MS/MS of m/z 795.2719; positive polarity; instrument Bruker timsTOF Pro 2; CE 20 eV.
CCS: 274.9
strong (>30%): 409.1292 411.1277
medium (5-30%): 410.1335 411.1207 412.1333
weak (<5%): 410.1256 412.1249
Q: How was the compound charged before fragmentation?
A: [2M+Na]+
Q: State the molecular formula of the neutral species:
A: C21H23ClN2O3
